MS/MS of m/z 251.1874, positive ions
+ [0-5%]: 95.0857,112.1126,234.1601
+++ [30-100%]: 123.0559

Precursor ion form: [M+H]+. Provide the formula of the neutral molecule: C13H22N4O. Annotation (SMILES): Cc1c(C(=O)N2CCCC(C)C2CN)cnn1C. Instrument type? Bruker timsTOF Pro 2. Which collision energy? 40 eV. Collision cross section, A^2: 161.9.
